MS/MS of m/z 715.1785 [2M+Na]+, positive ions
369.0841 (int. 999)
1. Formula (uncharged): C15H14F4N2O3
2. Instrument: Bruker timsTOF Pro 2
3. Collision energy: 20/40/60 eV combined
4. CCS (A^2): 235.6
